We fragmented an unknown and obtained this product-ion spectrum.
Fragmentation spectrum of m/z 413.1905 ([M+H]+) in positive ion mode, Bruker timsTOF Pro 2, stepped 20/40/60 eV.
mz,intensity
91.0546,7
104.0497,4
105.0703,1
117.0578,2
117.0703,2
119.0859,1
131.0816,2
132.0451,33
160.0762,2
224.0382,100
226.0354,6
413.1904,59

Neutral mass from [M+H]+: 413.1905 - 1.0073 = 412.1832 Da.
Formula: C23H28N2O3S, +2.8 ppm, RDBE 11 (one of 128 candidates at 10 ppm).
Taking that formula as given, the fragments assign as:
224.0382 C10H10NO3S+, loss of C13H19N
132.0451 C8H6NO+, loss of C15H23NO2S
104.0497 C7H6N+, loss of C16H23NO3S
91.0546 C7H7+, loss of C16H22N2O3S; benzyl/tropylium
Fragment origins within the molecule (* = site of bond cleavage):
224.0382 *C(=O)c1ccc(N2CCCS2(=O)=O)cc1
91.0546 *C(*)c1ccccc1
Thus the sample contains 2-{4-[2-(1-phenylpropyl)pyrrolidine-1-carbonyl]phenyl}-1lambda6,2-thiazolidine-1,1-dione (C23H28N2O3S), drawn as CCC(c1ccccc1)C1CCCN1C(=O)c1ccc(N2CCCS2(=O)=O)cc1.
